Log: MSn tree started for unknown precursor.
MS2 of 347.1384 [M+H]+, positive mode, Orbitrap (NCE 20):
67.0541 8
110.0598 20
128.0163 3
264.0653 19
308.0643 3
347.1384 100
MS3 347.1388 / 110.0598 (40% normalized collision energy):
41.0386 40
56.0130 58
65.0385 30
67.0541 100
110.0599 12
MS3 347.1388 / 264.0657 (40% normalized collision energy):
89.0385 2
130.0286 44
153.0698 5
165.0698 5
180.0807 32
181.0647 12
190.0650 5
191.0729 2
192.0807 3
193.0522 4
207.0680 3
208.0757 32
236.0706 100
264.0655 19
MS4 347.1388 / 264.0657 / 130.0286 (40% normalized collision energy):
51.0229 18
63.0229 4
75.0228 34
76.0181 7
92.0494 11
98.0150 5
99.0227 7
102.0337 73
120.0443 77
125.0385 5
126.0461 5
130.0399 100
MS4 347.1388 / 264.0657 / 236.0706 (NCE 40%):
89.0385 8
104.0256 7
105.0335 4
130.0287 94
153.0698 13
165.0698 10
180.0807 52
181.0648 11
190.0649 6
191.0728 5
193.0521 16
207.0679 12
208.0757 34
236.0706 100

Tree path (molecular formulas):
C21H19N2O3+, minus C15H11NO2 gives C6H8NO+
C21H19N2O3+, minus C5H9N gives C16H10NO3+, minus C8H6O2 gives C8H4NO+
C21H19N2O3+, minus C5H9N gives C16H10NO3+, minus CO gives C15H10NO2+
formula	C21H18N2O3
smiles	Cc1cc(N2C(=O)c3ccccc3C2=O)ccc1C(=O)N1CC=CCC1
